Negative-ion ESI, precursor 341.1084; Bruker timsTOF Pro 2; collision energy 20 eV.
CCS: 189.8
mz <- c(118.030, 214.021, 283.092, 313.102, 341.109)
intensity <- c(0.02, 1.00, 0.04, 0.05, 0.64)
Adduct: [M-H]-
Formula: C17H18N4O2S
Groups: phenol; benzene ring; thiazole
Smiles: CCC1(Cn2cc(-c3csc(-c4ccccc4O)n3)nn2)COC1
Name: 2-(4-{1-[(3-ethyloxetan-3-yl)methyl]-1H-1,2,3-triazol-4-yl}-1,3-thiazol-2-yl)phenol
